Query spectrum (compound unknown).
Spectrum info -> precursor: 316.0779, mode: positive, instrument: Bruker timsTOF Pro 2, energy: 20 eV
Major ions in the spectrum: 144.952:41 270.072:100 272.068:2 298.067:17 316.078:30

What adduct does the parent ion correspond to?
[M+H]+
Major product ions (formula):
298.067 C14H17ClNO2S+; 270.072 C13H17ClNOS+; 144.952 C5H2ClOS+
What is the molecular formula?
C14H18ClNO3S
Which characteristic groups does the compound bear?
carboxylic acid, amide, piperidine, thiophene, aryl chloride
Structure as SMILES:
CC(C)(C(=O)O)C1CCCN(C(=O)c2ccsc2Cl)C1
